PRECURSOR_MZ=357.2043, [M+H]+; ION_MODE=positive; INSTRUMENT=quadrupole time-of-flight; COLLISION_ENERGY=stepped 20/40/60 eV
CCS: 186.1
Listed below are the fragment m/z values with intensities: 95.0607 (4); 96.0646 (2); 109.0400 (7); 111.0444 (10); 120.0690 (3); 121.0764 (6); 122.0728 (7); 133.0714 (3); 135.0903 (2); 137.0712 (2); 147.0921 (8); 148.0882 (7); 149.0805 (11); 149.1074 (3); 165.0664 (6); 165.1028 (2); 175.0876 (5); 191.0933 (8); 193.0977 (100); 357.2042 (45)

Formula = C18H24N6O2
Smiles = Cn1ccnc1C1OCCCC1C(=O)N1CCN(c2ncccn2)CC1
